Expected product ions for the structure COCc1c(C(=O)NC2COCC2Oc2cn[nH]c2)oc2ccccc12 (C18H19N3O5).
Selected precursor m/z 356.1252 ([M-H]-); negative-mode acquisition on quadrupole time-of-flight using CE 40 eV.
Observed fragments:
82.018 100
101.039 10
129.034 68
133.064 3
139.050 3
161.063 7
194.057 21
194.062 3
CCS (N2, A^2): 183.5
